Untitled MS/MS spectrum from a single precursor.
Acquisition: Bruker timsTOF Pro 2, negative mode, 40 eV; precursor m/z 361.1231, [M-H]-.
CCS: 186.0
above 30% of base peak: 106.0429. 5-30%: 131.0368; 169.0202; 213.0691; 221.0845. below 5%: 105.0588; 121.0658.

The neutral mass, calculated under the [M-H]- assumption, is 361.1231 + 1.0073 = 362.1304 Da.
10 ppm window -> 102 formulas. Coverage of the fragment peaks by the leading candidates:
C16H16F2N6O2 +0.3 ppm, 100%
C11H22N8O2S2 -0.9 ppm, 100%
C18H22N2O4S +1.0 ppm, 100%
Although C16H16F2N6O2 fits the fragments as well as C18H22N2O4S does, the formula is C18H22N2O4S (+1.0 ppm, RDBE 9).
My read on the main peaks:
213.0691 C9H13N2O2S-, loss of C9H8O2
169.0202 C7H7NO2S-, loss of C11H14NO2
121.0658 C8H9O-, loss of C10H12N2O3S
106.0429 C7H6O-, loss of C11H15N2O3S
105.0588 C7H7N-, loss of C11H14NO4S
Bond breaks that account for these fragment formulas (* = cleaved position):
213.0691 *Nc1cc(S(=O)(=O)N(C)C)ccc1C
169.0202 *Nc1cc(S(*)(=O)=O)ccc1C
121.0658 *Cc1ccccc1OC
106.0429 *c1ccccc1OC
Our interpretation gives N-[5-(dimethylsulfamoyl)-2-methylphenyl]-2-(2-methoxyphenyl)acetamide (C18H22N2O4S): COc1ccccc1CC(=O)Nc1cc(S(=O)(=O)N(C)C)ccc1C
